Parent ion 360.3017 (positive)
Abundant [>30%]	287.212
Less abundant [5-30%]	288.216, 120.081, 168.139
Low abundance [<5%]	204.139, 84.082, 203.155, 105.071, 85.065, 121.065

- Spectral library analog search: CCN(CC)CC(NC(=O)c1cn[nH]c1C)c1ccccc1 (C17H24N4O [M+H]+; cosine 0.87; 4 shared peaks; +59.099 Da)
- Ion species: [M+H]+
- Elemental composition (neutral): C22H37N3O
- Which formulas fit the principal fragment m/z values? 287.212 C18H27N2O+, 168.139 C10H18NO+, 120.081 C8H10N+
- Name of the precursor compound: 1-[4-({4-[2-(diethylamino)ethyl]phenyl}amino)piperidin-1-yl]-2,2-dimethylpropan-1-one
- Can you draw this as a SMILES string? CCN(CC)CCc1ccc(NC2CCN(C(=O)C(C)(C)C)CC2)cc1
- Instrument: Bruker timsTOF Pro 2
- Collision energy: 40 eV
- Collision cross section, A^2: 182.5
